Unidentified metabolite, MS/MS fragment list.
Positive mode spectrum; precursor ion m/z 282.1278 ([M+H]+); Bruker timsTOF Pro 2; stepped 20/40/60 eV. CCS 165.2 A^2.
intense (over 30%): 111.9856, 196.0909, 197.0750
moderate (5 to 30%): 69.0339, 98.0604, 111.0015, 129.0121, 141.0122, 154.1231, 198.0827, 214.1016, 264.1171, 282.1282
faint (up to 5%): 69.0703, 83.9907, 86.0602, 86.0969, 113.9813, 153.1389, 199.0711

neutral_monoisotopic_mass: 281.1198
Suggest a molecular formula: C13H19N3O2S
Can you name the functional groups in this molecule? amide, thiazole
Compound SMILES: CC(C)C(CNC(=O)C1CC1)NC(=O)c1cscn1
